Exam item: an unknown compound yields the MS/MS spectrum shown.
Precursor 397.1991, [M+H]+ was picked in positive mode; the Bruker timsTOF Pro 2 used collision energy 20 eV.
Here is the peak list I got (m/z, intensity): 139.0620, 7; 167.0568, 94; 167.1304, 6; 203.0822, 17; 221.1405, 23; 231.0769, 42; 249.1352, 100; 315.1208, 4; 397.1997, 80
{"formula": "C20H24N6O3", "groups": "amide, methoxy, benzene ring", "smiles": "C1CCCCC1n1cnc(NC(=O)CCc2nc(-c3ccc(OC)cc3)no2)n1", "name": "N-(1-cyclohexyl-1H-1,2,4-triazol-3-yl)-3-[3-(4-methoxyphenyl)-1,2,4-oxadiazol-5-yl]propanamide"}
